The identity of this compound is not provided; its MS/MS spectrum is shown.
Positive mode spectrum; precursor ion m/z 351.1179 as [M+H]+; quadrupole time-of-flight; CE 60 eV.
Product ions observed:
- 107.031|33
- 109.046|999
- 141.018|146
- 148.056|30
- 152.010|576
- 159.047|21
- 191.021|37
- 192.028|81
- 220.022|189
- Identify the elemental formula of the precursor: C17H20FN2O3S+
- Determine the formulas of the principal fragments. 220.022 C11H7FNOS+; 192.028 C10H7FNS+; 191.021 C10H6FNS+; 109.046 C7H6F+; 107.031 C7H4F+
- Fragment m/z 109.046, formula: C7H6F+
- Write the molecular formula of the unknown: C17H19FN2O3S
- Determine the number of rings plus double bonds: 9
- In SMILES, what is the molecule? O(C)C1CN(C(=O)c2csc(Cc3ccc(F)cc3)n2)CC1OC
